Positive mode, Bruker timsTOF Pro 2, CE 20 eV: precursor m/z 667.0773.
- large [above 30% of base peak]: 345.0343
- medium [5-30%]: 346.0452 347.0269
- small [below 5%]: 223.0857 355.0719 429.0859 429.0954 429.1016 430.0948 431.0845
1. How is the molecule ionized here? [2M+Na]+
2. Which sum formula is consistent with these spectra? C14H14N2O3S2
3. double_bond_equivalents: 9
